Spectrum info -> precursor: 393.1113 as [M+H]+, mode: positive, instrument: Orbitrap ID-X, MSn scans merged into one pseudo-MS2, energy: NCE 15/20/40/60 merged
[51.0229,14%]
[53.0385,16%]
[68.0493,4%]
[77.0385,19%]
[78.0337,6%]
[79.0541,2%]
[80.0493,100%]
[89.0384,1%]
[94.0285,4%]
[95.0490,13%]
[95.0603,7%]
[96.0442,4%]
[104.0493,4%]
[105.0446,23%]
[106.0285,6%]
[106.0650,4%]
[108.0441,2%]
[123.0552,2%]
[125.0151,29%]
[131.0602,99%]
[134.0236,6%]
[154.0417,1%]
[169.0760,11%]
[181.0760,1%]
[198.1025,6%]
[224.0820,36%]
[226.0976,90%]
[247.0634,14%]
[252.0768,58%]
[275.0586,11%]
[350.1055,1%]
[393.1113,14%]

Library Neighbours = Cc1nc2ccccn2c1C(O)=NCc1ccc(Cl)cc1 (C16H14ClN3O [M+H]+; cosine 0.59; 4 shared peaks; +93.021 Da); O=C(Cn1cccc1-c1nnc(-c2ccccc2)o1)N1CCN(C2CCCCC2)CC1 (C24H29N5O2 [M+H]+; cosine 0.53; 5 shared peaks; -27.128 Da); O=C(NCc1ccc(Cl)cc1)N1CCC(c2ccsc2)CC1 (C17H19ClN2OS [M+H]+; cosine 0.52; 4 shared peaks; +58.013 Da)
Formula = C21H17ClN4O2
Fragments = 252.0768 C14H10N3O2+, 226.0976 C13H12N3O+, 224.0820 C13H10N3O+, 131.0602 C8H7N2+, 80.0493 C5H6N+
Diagnostic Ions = 125.0151 = chlorobenzyl; 77.0385 = phenyl
Smiles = O=C(NCc1cccc(Cl)c1)c1cccn1Cc1nc(-c2ccccc2)no1
